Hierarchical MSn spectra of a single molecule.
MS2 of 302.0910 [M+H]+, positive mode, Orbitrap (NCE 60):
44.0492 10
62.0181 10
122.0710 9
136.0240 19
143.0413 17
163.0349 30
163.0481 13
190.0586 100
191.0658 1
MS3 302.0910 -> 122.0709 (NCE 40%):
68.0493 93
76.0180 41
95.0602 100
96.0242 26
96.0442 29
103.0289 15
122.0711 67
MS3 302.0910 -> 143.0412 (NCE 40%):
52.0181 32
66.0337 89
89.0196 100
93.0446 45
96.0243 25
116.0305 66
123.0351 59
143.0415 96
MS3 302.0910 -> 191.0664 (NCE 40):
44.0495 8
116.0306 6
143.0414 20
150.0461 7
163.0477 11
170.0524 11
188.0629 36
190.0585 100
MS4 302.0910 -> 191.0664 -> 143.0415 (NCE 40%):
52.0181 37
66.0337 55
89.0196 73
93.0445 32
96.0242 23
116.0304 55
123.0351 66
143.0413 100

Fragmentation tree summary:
C13H12F4N3O+ -(C7H4F4O)-> C6H8N3+
C13H12F4N3O+ -(C7H7F2NO)-> C6H5F2N2+
1. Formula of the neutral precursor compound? C13H11F4N3O
2. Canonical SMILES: Fc1ccc(OCCNc2cc(C(F)(F)F)ncn2)cc1
